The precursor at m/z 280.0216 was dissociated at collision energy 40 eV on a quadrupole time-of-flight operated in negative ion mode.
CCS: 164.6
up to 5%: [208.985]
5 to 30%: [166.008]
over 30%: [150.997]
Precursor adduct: [M-H]-. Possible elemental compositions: C11H11N3O2S2 (-1.4 ppm), C11H5F6NO (+4.8 ppm), C7H12Cl2F3N3O (-7.4 ppm); 52 CHNOPSFCl formulas within 10 ppm. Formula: C11H11N3O2S2. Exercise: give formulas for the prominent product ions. 208.985 C8H5N2OS2-; 150.997 C6H3N2OS-. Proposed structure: Cc1ncc(C(=O)Nc2nc3c(s2)COCC3)s1.
